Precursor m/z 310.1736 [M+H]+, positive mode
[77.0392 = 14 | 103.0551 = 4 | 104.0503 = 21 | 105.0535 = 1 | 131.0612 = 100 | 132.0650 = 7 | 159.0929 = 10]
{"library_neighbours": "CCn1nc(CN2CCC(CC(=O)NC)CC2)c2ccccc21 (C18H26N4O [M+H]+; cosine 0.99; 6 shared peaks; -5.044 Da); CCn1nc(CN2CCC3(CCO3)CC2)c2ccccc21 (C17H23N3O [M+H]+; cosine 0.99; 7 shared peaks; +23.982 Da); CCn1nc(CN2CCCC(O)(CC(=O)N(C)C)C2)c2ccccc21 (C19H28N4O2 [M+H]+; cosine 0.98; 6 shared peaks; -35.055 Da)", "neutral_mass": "309.1653", "formula": "C16H21F2N3O", "fragments": "104.0503 C4H7FNO+, 103.0551 C5H8FO+, 77.0392 C3H6FO+", "smiles": "CCn1nc(CN2CCC(O)(C(F)F)CC2)c2ccccc21", "instrument": "Bruker timsTOF Pro 2", "collision_energy": "60 eV"}
